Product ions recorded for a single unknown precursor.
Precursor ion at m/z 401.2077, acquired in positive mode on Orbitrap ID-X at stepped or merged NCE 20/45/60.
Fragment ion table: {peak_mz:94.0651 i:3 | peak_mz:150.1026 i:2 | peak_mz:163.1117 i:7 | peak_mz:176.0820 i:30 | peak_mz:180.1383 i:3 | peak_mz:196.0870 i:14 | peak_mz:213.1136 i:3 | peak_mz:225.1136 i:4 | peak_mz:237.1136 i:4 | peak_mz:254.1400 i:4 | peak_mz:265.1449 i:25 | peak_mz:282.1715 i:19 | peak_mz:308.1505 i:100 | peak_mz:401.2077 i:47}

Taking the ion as [M+H]+, the neutral mass is 401.2077 - 1.0073 = 400.2004 Da.
The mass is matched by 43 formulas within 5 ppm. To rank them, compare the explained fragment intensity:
C23H24N6O -1.8 ppm, 100%
C20H25FN6O2 -4.7 ppm, 100%
C15H28N8O3S -0.2 ppm, 86%
C15H26ClFN10 -2.6 ppm, 85%
C17H28F4N2O4 +4.8 ppm, 82%
Candidate C23H24N6O preferred (-1.8 ppm, RDBE 15); candidates such as C20H25FN6O2 achieve the same coverage only with more heteroatom kinds.
The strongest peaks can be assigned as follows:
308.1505 C17H18N5O+, loss of C6H7N
282.1715 C16H20N5+, loss of C7H5NO
265.1449 C16H17N4+, loss of C7H8N2O
196.0870 C12H10N3+, loss of C11H15N3O
176.0820 C9H10N3O+, loss of C14H15N3
Formula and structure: C23H24N6O; O=C(Nc1ccccc1)N1CCC(Nc2nc(-c3cccnc3)nc3c2CCC3)C1
Stereoisomers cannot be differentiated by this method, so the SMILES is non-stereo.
